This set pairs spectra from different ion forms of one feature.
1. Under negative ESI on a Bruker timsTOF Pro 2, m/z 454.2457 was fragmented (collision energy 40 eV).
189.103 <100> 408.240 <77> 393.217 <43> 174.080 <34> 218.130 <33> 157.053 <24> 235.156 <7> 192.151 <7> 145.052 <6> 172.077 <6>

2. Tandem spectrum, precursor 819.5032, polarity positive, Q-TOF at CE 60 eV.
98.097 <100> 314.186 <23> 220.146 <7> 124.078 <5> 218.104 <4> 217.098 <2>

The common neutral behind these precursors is 409.2475 from 454.2457 as [M+HCOO]-; 409.2480 from 819.5032 as [2M+H]+.
1. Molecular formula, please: C23H31N5O2
2. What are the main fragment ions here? from the [2M+H]+ precursor, 314.186 C18H24N3O2+, 220.146 C12H18N3O+, 98.097 C6H12N+
3. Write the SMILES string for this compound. C1CCC(c2c(C)n[nH]c2C)N(C(=O)NCCc2c[nH]c3ccc(OC)cc23)CC1
